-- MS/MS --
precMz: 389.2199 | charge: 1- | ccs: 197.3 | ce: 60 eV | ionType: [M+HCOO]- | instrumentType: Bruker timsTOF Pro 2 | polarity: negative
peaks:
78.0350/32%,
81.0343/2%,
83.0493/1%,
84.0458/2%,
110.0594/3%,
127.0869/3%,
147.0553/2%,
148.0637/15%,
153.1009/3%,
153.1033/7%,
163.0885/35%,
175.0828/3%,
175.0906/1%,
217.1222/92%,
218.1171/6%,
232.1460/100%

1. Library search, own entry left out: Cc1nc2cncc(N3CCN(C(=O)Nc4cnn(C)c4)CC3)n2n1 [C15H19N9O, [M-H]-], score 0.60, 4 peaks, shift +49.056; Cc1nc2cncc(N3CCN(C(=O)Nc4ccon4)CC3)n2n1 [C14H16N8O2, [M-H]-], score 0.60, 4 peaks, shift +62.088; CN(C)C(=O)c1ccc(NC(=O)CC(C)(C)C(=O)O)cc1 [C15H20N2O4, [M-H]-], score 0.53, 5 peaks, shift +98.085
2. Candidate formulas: C14H31F3N4S (-1.3 ppm), C19H28N4O2 (+1.4 ppm), C18H32O6 (+5.3 ppm), C16H29F5N2 (-9.9 ppm); 24 CHNOPSFCl formulas within 10 ppm
3. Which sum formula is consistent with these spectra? C19H28N4O2
4. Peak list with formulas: 232.1460 C13H18N3O-; 163.0885 C9H11N2O-; 153.1033 C8H13N2O-; 78.0350 C5H4N-
5. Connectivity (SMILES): c1cc(C(C)NC(=O)C2CCCN(C(=O)NC3CCCC3)C2)ccn1
